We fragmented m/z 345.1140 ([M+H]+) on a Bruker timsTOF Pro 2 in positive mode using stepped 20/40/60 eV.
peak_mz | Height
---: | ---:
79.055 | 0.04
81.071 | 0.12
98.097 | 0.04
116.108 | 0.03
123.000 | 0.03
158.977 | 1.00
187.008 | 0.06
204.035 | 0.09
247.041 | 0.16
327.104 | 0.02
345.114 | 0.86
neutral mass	344.1058
formula	C16H22Cl2N2O2
fragments	247.041 C10H13Cl2N2O+, 204.035 C9H12Cl2N+, 187.008 C9H9Cl2+, 158.977 C7H5Cl2+, 123.000 C7H4Cl+, 98.097 C6H12N+, 81.071 C6H9+, 79.055 C6H7+
groups	alcohol, urea, benzene ring, aryl chloride
smiles	CC(CNC(=O)NC1CCC(O)CC1)c1c(Cl)cccc1Cl
name	1-[2-(2,6-dichlorophenyl)propyl]-3-[(1r,4r)-4-hydroxycyclohexyl]urea
